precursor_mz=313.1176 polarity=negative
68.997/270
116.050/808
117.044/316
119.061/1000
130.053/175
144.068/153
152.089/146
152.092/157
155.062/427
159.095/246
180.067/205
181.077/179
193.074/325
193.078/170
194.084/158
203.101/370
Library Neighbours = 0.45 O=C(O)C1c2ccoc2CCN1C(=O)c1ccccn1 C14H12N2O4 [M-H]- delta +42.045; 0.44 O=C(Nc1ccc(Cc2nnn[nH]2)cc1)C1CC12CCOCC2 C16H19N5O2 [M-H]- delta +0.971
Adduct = [M-H]-
Formula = C15H17F3N2O2
Fragments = 181.077 C12H9N2-, 155.062 C10H7N2-, 119.061 C7H7N2-, 117.044 C7H5N2-, 116.050 C8H6N-
Smiles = O=C(O)c1cccnc1N1CCC(C(F)(F)F)C2(CCC2)C1
Instrument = Bruker timsTOF Pro 2
Collision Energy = 60 eV
Ccs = 166.6
